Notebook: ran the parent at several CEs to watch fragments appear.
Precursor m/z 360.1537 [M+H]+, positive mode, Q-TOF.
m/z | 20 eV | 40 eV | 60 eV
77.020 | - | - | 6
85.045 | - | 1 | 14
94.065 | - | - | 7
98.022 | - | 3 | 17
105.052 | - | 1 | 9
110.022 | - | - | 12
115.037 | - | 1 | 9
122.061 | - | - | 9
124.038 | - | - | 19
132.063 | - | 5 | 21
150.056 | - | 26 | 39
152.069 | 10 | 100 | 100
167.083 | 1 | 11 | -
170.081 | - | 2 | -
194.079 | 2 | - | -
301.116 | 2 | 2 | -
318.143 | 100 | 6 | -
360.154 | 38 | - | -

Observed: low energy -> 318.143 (C14H19F3N3O2+) base peak; high energy -> 152.069 (C6H9F3N+) base peak.
fragments: 318.143 C14H19F3N3O2+; 152.069 C6H9F3N+; 132.063 C6H8F2N+; 124.038 C6H6NO2+; 110.022 C3H3F3N+; 98.022 C2H3F3N+
formula: C16H20F3N3O3
name: N-[1-acetyl-6-(trifluoromethyl)piperidin-3-yl]-2-(cyclopropylmethyl)-1,3-oxazole-4-carboxamide
smiles: CC(=O)N1CC(NC(=O)c2coc(CC3CC3)n2)CCC1C(F)(F)F
